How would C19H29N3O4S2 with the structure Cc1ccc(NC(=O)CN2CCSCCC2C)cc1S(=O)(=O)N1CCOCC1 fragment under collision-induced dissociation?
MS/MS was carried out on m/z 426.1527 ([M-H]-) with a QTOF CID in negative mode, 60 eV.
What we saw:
"64.970","9" HO2S-
"82.031","6" C4H4NO-
"105.058","31" C7H7N-
"132.045","26" C8H6NO-
"137.031","4" C7H7NS-
"146.061","8" C9H8NO-
"150.023","100" C4H8NO3S-
"169.019","29" C7H7NO2S-
"187.087","5" C11H11N2O-
"196.007","22" C8H6NO3S-
"216.128","4" C13H16N2O-
"255.081","20"
